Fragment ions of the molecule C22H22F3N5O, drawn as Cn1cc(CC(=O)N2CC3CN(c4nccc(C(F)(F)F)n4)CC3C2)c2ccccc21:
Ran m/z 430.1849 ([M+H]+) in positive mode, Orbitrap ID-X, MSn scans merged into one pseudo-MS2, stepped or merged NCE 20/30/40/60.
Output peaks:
| m/z | rel. int. | ion |
|---|---|---|
| 44.049 | 9 | C2H6N+ |
| 77.038 | 11 | C6H5+ |
| 95.049 | 20 | C6H7O+ |
| 103.054 | 11 |  |
| 105.045 | 6 | C6H5N2+ |
| 115.054 | 6 | C9H7+ |
| 128.049 | 7 | C9H6N+ |
| 143.073 | 13 |  |
| 144.080 | 100 | C10H10N+ |
| 172.076 | 12 | C11H10NO+ |
| 259.116 | 61 | C11H14F3N4+ |
| 430.184 | 39 | C22H23F3N5O+ |
